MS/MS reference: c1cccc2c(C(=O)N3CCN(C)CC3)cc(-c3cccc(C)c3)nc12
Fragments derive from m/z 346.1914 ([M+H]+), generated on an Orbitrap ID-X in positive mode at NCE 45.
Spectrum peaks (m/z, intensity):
> 30 % | 218.0965 [C16H12N+], 246.0915 [C17H12NO+]
5–30 % | 220.1122 [C16H14N+], 303.1495 [C20H19N2O+]
≤ 5 % | 99.0915 [C5H11N2+], 346.1912 [C22H24N3O+]
